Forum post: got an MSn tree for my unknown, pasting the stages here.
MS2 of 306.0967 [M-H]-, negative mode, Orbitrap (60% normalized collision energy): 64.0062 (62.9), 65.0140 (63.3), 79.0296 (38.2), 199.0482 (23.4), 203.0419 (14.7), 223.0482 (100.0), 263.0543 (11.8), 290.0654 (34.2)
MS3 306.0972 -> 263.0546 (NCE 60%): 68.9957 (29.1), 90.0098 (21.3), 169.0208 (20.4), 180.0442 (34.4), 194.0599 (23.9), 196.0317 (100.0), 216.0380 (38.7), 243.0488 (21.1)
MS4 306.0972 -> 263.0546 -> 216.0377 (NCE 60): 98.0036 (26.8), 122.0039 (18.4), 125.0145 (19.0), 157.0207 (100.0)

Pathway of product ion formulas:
C14H11F3N5- -(C2H5N)-> C12H6F3N4- -(CH2FN)-> C11H4F2N3-
{"formula": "C14H12F3N5", "smiles": "Cn1ncc2c(Nc3cccc(CC(F)(F)F)c3)ncnc21"}
